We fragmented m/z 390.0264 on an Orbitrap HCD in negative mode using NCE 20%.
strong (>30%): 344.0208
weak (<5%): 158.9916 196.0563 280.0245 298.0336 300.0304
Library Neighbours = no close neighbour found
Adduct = [M+HCOO]-
Neutral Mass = 345.0283
Candidate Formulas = C14H10F3NO4S (-0.2 ppm), C10H9F2N7OS2 (+1.1 ppm), C8H11F3N5O3PS (+2.8 ppm), C17H9F2NO3S (+3.1 ppm), C11H11N3O8S (+4.4 ppm); 54 CHNOPSFCl formulas within 5 ppm
Formula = C14H10F3NO4S
Precursor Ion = C15H11F3NO6S-
Fragments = 344.0208 C14H9F3NO4S-
Smiles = c1(F)cc(F)ccc1S(=O)(=O)NCc1cc(C(=O)O)ccc1F
